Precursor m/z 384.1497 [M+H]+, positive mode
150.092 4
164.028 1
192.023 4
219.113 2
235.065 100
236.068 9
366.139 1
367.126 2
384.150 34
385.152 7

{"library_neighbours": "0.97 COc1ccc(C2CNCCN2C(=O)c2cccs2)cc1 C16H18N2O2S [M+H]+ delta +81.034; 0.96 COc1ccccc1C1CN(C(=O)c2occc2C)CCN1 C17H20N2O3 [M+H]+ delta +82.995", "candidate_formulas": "C19H21N5O2S (+2.2 ppm), C12H25ClF3N3O5 (-2.8 ppm), C16H22F5N3S (-7.9 ppm); 99 CHNOPSFCl formulas within 10 ppm", "formula": "C19H21N5O2S", "precursor_ion": "C19H22N5O2S+", "fragments": "235.065 C10H11N4OS+, 192.023 C8H6N3OS+, 150.092 C9H12NO+", "groups": "amide; methoxy; secondary amine; benzene ring; piperazine; pyrazole; thiazole", "smiles": "COc1ccccc1C1CNCCN1C(=O)c1cnc(-c2cnn(C)c2)s1", "instrument": "Bruker timsTOF Pro 2", "collision_energy": "20 eV", "ccs": "196.9"}
